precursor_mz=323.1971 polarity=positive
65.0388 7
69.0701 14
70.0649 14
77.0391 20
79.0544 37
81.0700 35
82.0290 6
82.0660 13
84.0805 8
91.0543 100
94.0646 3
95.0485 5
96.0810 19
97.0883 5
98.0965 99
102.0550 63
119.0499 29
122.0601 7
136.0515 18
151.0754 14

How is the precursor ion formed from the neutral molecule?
[M+H]+
Formulas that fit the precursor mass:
C17H26N2O4 (+1.8 ppm), C15H31O5P (-3.4 ppm), C15H31FN2S2 (-4.5 ppm); 23 CHNOPSFCl formulas within 10 ppm
So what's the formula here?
C17H26N2O4
Number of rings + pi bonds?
6
Best-matching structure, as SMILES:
COc1cc(CCNC(=O)N2CCCC(OC)CC2)ccc1O
MS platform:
Bruker timsTOF Pro 2
Collision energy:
60 eV
Collision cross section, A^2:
174.3
